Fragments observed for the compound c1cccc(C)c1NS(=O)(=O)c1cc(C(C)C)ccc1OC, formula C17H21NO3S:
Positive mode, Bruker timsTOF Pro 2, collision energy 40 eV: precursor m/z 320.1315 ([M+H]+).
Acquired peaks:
77.039	5	C6H5+
79.055	5	C6H7+
91.055	19	C7H7+
106.066	43	C7H8N+
107.074	100	C7H9N+
117.071	3	C9H9+
119.086	8	C9H11+
122.061	4
